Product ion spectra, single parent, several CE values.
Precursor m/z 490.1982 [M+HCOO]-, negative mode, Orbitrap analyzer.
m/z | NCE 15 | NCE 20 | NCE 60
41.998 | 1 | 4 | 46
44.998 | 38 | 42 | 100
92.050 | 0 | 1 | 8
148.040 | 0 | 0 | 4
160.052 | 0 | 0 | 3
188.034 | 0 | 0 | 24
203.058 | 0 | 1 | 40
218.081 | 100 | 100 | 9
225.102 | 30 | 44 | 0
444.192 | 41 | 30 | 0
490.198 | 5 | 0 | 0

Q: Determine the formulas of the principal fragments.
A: 444.192 C26H26N3O4-; 225.102 C14H13N2O-; 218.081 C12H12NO3-; 41.998 CNO-
Q: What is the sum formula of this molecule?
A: C26H27N3O4
Q: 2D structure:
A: COc1ccc(N2CC(NC(=O)NC(c3ccccc3)c3ccccc3)CC2=O)cc1OC
